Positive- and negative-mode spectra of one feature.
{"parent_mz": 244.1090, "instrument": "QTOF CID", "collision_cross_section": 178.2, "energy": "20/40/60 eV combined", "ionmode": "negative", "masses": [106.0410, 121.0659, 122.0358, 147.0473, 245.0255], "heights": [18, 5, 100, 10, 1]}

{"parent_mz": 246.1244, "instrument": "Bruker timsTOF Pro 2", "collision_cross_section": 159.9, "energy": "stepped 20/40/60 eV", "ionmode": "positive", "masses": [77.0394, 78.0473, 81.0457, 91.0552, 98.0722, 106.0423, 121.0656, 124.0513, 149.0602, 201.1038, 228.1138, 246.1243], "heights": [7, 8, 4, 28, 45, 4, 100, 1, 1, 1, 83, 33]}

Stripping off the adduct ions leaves 245.1163 from 244.1090 as [M-H]-, 245.1171 from 246.1244 as [M+H]+.
What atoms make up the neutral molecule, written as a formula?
C13H15N3O2
Which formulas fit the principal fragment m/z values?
from the [M+H]+ precursor, 228.1138 C13H14N3O+; 121.0656 C8H9O+; 98.0722 C4H8N3+; 91.0552 C7H7+; 78.0473 C6H6+
SMILES:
COc1cccc(CC(=O)Nc2cc(C)n[nH]2)c1
